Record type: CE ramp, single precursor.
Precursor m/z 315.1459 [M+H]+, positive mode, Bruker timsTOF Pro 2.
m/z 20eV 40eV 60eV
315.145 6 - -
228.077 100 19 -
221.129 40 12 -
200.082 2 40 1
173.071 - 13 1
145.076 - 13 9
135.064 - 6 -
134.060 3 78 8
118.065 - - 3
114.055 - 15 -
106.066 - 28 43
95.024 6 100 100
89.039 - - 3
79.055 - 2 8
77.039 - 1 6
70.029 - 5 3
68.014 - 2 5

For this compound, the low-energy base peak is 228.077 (C12H10N3O2+) and the high-energy base peak is 95.024 (C4H3N2O+).
- Annotate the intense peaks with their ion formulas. 228.077 C12H10N3O2+, 221.129 C12H17N2O2+, 200.082 C11H10N3O+, 173.071 C10H9N2O+, 145.076 C9H9N2+, 134.060 C8H8NO+, 114.055 C5H8NO2+, 106.066 C7H8N+
- Elemental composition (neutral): C16H18N4O3
- Deduced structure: Cc1ccc(NC(=O)c2cnc[nH]2)cc1C(=O)N1CCOCC1
